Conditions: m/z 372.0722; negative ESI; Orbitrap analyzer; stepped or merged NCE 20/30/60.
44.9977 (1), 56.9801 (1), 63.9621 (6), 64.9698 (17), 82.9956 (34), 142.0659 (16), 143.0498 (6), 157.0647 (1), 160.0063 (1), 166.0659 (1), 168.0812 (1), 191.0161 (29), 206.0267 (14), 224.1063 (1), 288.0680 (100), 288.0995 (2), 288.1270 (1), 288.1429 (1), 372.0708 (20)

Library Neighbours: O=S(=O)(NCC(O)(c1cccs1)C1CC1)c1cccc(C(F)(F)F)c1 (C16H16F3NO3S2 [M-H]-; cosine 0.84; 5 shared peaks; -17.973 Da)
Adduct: [M-H]-
Neutral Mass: 373.0806
Candidate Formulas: C13H22Cl2FN3O2S (+0.3 ppm), C19H16FNO4S (+2.9 ppm), C19H19NO3S2 (-3.1 ppm), C7H16F5N7OS2 (+4.5 ppm); 69 CHNOPSFCl formulas within 5 ppm
Formula: C19H19NO3S2
Fragments: 191.0161 C10H7O2S-; 82.9956 C4H3S-; 64.9698 HO2S-
Smiles: O=S(=O)(NCC(O)(c1cccs1)C1CC1)c1cccc2ccccc12
